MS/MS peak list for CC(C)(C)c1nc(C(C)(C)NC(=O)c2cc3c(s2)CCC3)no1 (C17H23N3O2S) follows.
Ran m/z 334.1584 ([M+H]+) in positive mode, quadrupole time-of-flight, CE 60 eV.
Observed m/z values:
BEGIN PEAKS
151.0223(100) <C8H7OS+>
79.0547(22)
123.0271(19) <C7H7S+>
77.0390(10)
97.0114(3) <C5H5S+>
END PEAKS
